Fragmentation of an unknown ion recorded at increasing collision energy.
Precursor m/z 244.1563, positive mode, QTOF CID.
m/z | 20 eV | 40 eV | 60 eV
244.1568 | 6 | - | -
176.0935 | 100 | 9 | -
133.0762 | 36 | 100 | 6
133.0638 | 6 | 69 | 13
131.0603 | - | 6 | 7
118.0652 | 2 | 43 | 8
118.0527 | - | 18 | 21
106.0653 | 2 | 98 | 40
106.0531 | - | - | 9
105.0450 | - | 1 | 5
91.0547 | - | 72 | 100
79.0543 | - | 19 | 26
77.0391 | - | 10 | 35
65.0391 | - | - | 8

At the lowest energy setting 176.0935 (C8H10N5+) is the base peak; at the highest, 91.0547 (C7H7+) is.
ADDUCT: [M+H]+
FRAGMENTS: 176.0935 C8H10N5+; 91.0547 C7H7+; 79.0543 C6H7+; 77.0391 C6H5+
FORMULA: C13H17N5
SMILES: Cc1ccc(-n2nnnc2NC2CCCC2)cc1
NAME: N-cyclopentyl-1-(4-methylphenyl)-1H-1,2,3,4-tetrazol-5-amine
